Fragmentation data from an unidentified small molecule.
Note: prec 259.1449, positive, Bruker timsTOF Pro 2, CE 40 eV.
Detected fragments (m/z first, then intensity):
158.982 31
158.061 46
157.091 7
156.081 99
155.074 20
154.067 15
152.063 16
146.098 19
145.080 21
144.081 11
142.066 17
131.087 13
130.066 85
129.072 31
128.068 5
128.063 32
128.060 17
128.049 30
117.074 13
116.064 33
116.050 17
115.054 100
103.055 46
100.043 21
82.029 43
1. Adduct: [M+H-NH3]+
2. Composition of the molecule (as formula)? C15H21N3O2
3. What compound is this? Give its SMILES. CCOC1CN(C(=O)NC2Cc3ccccc3C2N)C1
